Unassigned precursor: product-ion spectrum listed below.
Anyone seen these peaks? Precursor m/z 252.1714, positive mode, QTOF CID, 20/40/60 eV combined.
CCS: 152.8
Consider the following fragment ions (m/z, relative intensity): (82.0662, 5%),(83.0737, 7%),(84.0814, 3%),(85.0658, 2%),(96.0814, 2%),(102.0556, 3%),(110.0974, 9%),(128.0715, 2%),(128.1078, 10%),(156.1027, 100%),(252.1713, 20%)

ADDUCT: [M+H]+
FORMULA: C13H21N3O2
SMILES: Cc1cc(C)n(C2CCCN(C(C)C(=O)O)C2)n1
